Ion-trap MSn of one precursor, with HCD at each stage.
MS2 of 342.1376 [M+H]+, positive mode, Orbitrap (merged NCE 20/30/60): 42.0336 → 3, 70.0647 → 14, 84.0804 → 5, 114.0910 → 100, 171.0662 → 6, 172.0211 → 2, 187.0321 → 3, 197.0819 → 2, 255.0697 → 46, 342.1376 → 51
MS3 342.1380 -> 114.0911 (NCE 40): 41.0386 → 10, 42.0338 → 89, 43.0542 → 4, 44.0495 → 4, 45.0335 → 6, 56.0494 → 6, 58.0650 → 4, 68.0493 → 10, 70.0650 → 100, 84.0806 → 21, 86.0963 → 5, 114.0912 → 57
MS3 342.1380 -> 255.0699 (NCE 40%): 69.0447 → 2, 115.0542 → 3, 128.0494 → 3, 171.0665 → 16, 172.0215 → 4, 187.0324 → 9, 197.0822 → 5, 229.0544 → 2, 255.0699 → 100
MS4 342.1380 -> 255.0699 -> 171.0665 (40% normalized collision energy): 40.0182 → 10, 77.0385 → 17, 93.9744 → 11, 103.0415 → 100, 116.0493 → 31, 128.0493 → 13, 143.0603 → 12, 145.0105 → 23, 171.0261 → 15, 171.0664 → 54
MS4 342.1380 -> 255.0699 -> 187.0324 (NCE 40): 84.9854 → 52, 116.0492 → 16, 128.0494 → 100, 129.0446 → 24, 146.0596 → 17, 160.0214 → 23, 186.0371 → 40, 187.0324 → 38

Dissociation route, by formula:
C17H20N5OS+ -(C11H8N4S)-> C6H12NO+
C17H20N5OS+ -(C4H9NO)-> C13H11N4S+
{"formula": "C17H19N5OS", "smiles": "c1ccccc1-c1cc(SCCN2CCOCC2)n2ncnc2n1"}
